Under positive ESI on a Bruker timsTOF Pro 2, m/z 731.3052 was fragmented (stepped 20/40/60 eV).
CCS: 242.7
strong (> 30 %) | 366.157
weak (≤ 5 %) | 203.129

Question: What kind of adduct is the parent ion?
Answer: [2M+H]+
Question: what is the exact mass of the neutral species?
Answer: 365.1488
Question: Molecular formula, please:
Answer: C19H19N5O3
Question: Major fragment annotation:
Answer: 366.157 C19H20N5O3+, 203.129 C11H15N4+
Question: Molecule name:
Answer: 2-(4-nitrophenyl)-1-(3-{[1,2,4]triazolo[4,3-a]pyridin-3-yl}piperidin-1-yl)ethan-1-one
Question: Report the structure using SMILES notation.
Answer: O=C(Cc1ccc([N+](=O)[O-])cc1)N1CCCC(c2nnc3ccccn23)C1
